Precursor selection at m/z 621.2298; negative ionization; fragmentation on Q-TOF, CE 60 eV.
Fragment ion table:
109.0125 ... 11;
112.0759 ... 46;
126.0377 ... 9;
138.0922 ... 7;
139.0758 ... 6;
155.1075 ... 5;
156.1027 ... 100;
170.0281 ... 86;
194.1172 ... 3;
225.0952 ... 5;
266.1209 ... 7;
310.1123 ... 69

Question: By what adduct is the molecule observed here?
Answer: [2M-H]-
Question: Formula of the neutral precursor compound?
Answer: C15H21NO4S
Question: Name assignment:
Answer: 3-[3-(5-methyloxolan-2-yl)propanamido]-3-(thiophen-2-yl)propanoic acid
Question: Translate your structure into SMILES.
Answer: C(=O)(CCC1CCC(C)O1)NC(CC(=O)O)c1cccs1
